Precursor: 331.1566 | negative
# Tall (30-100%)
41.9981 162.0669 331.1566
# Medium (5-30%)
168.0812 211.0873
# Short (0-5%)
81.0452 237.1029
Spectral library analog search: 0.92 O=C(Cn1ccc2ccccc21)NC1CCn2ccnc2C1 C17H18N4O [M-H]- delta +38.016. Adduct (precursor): [M-H]-. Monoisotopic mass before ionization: 332.1637. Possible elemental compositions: C20H20N4O (+0.5 ppm), C14H27F3O3S (+1.7 ppm), C10H26F2N6S2 (+3.1 ppm); 21 CHNOPSFCl formulas within 5 ppm. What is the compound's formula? C20H20N4O. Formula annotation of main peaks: 211.0873 C13H11N2O-; 168.0812 C12H10N-; 162.0669 C8H8N3O-; 81.0452 C4H5N2-; 41.9981 CNO-. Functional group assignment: amide; benzene ring; pyridine; imidazole. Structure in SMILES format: O=C(NC1CCc2nc[nH]c2C1)c1cc(C2CC2)nc2ccccc12. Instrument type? Orbitrap ID-X. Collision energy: stepped or merged NCE 20/30/60.
